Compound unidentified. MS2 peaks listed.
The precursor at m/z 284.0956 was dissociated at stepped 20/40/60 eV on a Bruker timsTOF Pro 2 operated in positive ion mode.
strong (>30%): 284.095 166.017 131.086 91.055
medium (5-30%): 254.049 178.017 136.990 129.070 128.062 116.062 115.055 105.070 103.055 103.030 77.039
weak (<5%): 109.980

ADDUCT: [M+H]+
FORMULA: C16H14ClN3
SMILES: CC1c2ccccc2CCN1c1ncc(C#N)cc1Cl
